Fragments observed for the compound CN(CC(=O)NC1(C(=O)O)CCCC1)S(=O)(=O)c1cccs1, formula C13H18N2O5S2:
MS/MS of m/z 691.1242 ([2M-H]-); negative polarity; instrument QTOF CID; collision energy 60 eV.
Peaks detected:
Minor (below 5%): [153.104 [C8H13N2O-]]
Moderate (5-30%): [345.058 [C13H17N2O5S2-], 197.094 [C9H13N2O3-], 128.072 [C6H10NO2-]]
Major (above 30% of base peak): [146.958 [C4H3O2S2-], 82.996 [C4H3S-]]
CCS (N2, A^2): 243.1
